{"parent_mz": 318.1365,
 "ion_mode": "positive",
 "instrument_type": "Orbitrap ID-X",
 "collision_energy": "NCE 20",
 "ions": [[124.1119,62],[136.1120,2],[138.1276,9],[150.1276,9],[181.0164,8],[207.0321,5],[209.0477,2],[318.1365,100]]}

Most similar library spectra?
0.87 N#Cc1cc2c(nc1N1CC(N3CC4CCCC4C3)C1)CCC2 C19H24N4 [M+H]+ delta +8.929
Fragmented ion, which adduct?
[M+H]+
Formulas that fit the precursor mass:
C16H20N3O2P (-0.3 ppm), C17H20ClN3O (-0.8 ppm), C10H19F4N5S (-1.6 ppm); 18 CHNOPSFCl formulas within 5 ppm
Molecular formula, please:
C17H20ClN3O
Write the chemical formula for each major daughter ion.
207.0321 C10H8ClN2O+; 181.0164 C8H6ClN2O+; 150.1276 C10H16N+; 138.1276 C9H16N+; 124.1119 C8H14N+
Translate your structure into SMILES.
Clc1ccc2oc(N3CC(N4CC5CCCC5C4)C3)nc2c1
